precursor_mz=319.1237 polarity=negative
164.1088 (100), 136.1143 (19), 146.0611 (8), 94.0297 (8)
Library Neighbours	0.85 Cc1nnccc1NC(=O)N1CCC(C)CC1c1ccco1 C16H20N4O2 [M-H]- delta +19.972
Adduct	[M-H]-
Formula	C15H20N4O2S
Smiles	CCc1nnc(NC(=O)N2CCC(C)CC2c2ccco2)s1
Name	N-(5-ethyl-1,3,4-thiadiazol-2-yl)-2-(furan-2-yl)-4-methylpiperidine-1-carboxamide
Instrument	Bruker timsTOF Pro 2
Collision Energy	60 eV
Ccs	183.1
